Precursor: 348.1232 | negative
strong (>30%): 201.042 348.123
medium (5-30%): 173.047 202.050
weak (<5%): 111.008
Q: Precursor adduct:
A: [M-H]-
Q: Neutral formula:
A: C21H19NO4
Q: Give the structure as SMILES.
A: Cc1ccc(C(=O)C(C)Oc2cccc(NC(=O)c3ccco3)c2)cc1
Q: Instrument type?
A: Orbitrap ID-X
Q: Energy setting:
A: NCE 20
